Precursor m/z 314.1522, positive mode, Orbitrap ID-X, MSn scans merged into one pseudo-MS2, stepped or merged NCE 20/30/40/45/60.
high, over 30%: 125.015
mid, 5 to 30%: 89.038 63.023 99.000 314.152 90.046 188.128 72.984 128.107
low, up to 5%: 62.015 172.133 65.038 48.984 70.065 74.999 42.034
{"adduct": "[M+H]+", "neutral_mass": "313.1445", "formula": "C16H24ClNO3", "fragments": "125.015 C7H6Cl+, 90.046 C7H6+, 89.038 C7H5+", "smiles": "CC1CN(CC(O)COCc2ccc(Cl)cc2)CC(C)O1", "name": "1-[(4-chlorophenyl)methoxy]-3-(2,6-dimethylmorpholin-4-yl)propan-2-ol"}
